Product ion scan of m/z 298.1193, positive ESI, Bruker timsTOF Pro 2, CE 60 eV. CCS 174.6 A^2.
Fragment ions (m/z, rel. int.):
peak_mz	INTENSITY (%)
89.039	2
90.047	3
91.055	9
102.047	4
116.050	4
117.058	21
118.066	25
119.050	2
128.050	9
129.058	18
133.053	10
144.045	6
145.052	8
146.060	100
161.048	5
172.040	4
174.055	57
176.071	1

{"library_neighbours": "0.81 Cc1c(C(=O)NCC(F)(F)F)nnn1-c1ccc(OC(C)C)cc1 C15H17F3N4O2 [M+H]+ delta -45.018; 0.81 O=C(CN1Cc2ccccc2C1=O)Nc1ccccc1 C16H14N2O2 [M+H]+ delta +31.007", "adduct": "[M+H]+", "formula": "C16H15N3O3", "name": "7-[(5-cyclopropyl-1,2,4-oxadiazol-3-yl)methoxy]-6-methoxyisoquinoline", "smiles": "n1c(COc2cc3cnccc3cc2OC)noc1C1CC1"}
